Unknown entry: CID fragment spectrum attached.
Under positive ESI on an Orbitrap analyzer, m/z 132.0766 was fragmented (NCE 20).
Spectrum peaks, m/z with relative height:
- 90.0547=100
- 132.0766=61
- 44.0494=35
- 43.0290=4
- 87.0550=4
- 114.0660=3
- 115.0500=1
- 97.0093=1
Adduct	[M+H]+
Formula	C4H9N3O2
Name	creatine
Smiles	CN(CC(=O)O)C(=N)N
Reported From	Homo sapiens, Mus musculus
